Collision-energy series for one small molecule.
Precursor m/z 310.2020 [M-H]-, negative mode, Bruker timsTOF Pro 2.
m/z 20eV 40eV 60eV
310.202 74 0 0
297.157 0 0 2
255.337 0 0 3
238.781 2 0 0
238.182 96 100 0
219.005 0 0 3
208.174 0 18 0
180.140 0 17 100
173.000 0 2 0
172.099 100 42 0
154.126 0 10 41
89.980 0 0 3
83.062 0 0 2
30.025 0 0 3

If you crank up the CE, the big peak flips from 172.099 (C8H14NO3-) to 180.140 (C11H18NO-).
Assign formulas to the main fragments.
238.182 C14H24NO2-; 180.140 C11H18NO-; 172.099 C8H14NO3-; 154.126 C9H16NO-
Proposed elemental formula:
C17H29NO4
Molecular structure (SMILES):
O=C(O)CCN(C(=O)CC1CCCCCC1)C1CCOCC1
Name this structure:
3-[2-cycloheptyl-N-(oxan-4-yl)acetamido]propanoic acid
